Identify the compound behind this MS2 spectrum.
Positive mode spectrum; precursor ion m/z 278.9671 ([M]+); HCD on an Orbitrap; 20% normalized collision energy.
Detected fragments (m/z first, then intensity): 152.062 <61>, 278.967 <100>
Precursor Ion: C12H8I+
Fragments: 152.062 C12H8+
Neutral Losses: I (an iodine radical) to 152.062
Formula: C12H8I+
Class: Organohalogen compounds > Aryl halides > Aryl iodides
Groups: benzene ring
Smiles: c1ccc2c(c1)[I+]c1ccccc1-2
Name: Diphenyleneiodonium
